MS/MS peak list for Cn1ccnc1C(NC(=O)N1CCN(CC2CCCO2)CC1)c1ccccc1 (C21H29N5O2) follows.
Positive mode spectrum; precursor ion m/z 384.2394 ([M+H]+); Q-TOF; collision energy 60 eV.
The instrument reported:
103.0547 <8>  130.0658 <30>  144.0810 <4>  155.0610 <2>  156.0684 <4>  170.0847 <19>  171.0922 <100>  171.1499 <4>
Ion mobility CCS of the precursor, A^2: 191.3
